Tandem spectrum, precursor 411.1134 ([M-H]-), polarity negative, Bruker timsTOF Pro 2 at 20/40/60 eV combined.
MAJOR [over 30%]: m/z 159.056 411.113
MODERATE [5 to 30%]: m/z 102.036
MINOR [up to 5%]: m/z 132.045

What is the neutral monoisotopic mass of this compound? 412.1205. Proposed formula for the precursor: C20H19N4O4S-. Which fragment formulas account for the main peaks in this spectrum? 159.056 C9H7N2O-; 102.036 C7H4N-. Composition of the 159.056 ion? C9H7N2O-. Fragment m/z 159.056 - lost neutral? C11H12N2O3S. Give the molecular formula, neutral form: C20H20N4O4S. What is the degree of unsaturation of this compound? 13. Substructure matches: amide; sulfonamide; benzene ring; pyrrolidine. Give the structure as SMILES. c1cc(S(=O)(=O)N2CCCC2)ccc1NC(=O)Cc1n[nH]c(=O)c2ccccc12.
